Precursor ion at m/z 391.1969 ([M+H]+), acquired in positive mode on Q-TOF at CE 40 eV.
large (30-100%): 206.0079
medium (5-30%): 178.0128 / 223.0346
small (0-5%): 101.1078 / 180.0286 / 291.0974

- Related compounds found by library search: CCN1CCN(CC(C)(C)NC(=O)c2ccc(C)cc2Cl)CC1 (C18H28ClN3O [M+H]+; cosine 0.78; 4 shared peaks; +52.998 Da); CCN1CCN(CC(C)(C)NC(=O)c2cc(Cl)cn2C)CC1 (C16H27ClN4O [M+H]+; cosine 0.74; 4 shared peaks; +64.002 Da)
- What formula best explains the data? C20H27FN4OS
- Main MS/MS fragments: 291.0974 C15H16FN2OS+, 223.0346 C10H8FN2OS+, 206.0079 C10H5FNOS+, 178.0128 C9H5FNS+, 101.1078 C5H13N2+
- Double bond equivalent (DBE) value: 9
- Structure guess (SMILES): c1ccc(F)c(-c2ncc(C(=O)NCC(C(C)C)N3CCN(C)CC3)s2)c1
